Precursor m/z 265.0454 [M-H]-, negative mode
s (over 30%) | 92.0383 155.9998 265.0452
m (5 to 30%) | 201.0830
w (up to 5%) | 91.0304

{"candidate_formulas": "C12H11FN2O2S (+0.6 ppm), C7H6F4N6O (-4.7 ppm), C7H11F5N2OS (+5.5 ppm), C7H14N4O3S2 (+7.3 ppm); 37 CHNOPSFCl formulas within 10 ppm", "formula": "C12H11FN2O2S", "smiles": "O=S(=O)(Cc1ccc(F)cc1)Nc1cccnc1", "instrument": "Bruker timsTOF Pro 2", "collision_energy": "20 eV", "ccs": "153.6"}
